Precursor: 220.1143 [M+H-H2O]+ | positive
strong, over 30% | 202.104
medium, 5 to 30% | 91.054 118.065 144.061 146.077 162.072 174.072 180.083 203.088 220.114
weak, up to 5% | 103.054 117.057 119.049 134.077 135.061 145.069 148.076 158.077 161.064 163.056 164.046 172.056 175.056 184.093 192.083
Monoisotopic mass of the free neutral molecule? 237.1172. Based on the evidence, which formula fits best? C11H16BNO4. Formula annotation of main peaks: 203.088 C11H12BO3+; 202.104 C11H13BNO2+; 180.083 C8H11BNO3+; 174.072 C9H9BNO2+; 162.072 C8H9BNO2+; 146.077 C8H9BNO+; 118.065 C8H8N+; 91.054 C7H7+. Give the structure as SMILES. NCC1OB(O)c2c(OCCCO)cccc21. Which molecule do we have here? Epetraborole. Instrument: Orbitrap ID-X. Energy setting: NCE 20/30/60 merged.
